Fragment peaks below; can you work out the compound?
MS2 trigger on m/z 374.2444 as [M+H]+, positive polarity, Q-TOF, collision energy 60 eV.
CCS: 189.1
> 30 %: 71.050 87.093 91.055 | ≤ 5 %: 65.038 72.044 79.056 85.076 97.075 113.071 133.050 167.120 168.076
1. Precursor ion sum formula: C21H32N3O3+
2. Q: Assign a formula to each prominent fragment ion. 91.055 C7H7+; 87.093 C4H11N2+; 79.056 C6H7+; 71.050 C4H7O+; 65.038 C5H5+
3. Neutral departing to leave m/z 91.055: C14H25N3O3
4. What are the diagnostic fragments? 91.055 = benzyl/tropylium
5. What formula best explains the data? C21H31N3O3
6. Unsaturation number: 8
7. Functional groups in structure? amide, urea, benzene ring, piperazine
8. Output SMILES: CCCC(Cc1ccccc1)NC(=O)N1CCN(C(=O)C2CCCO2)CC1
9. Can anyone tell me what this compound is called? 4-(oxolane-2-carbonyl)-N-(1-phenylpentan-2-yl)piperazine-1-carboxamide
